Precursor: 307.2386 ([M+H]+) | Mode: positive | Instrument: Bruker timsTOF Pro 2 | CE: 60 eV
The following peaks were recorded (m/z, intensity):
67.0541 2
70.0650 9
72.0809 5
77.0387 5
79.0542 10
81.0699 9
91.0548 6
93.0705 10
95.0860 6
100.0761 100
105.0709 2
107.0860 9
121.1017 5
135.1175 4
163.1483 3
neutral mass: 306.2307
fragments: 107.0860 C8H11+; 100.0761 C5H10NO+; 93.0705 C7H9+; 81.0699 C6H9+; 79.0542 C6H7+
formula: C18H30N2O2
rdbe: 5
name: N-[1-(adamantan-1-yl)ethyl]-2-(morpholin-4-yl)acetamide
smiles: CC(NC(=O)CN1CCOCC1)C12CC3CC(CC(C3)C1)C2
